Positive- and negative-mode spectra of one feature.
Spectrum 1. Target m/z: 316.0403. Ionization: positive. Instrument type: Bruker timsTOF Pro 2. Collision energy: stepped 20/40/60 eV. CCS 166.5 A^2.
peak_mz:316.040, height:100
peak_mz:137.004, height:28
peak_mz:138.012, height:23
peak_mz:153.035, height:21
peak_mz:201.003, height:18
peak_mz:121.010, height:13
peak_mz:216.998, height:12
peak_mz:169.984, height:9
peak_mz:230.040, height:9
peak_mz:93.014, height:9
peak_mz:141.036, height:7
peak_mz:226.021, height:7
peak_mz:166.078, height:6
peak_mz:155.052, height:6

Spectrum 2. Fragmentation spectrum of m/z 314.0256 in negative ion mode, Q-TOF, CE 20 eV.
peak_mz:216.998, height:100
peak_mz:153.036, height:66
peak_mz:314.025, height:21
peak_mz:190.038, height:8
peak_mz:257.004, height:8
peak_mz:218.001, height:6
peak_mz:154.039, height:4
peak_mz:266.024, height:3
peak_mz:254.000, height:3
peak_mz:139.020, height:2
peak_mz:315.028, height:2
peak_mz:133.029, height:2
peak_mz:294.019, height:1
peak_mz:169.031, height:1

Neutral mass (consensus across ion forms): 315.0330 from 316.0403 as [M+H]+, 315.0329 from 314.0256 as [M-H]-
{"formula": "C11H10FN3O5S", "fragments": "from the [M-H]- precursor, 266.024 C10H8N3O4S-, 216.998 C8H6FO4S-, 153.036 C8H6FO2-", "smiles": "c1(C(=O)OC)ccc(S(=O)(=O)Nc2noc(C)n2)c(F)c1"}
